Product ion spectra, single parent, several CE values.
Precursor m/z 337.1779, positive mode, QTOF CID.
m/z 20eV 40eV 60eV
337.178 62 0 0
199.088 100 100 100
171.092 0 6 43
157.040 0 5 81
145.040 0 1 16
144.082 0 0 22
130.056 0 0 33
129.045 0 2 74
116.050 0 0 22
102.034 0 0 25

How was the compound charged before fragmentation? [M+H]+
Give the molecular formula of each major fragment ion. 199.088 C12H11N2O+; 171.092 C11H11N2+; 157.040 C9H5N2O+; 145.040 C8H5N2O+; 144.082 C10H10N+; 129.045 C8H5N2+; 102.034 C7H4N+
Candidate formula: C18H20N6O
Compound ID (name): 3-cyano-N-(5-cyclopropyl-4-methyl-4H-1,2,4-triazol-3-yl)-4-(pyrrolidin-1-yl)benzamide
Deduced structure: Cn1c(NC(=O)c2ccc(N3CCCC3)c(C#N)c2)nnc1C1CC1
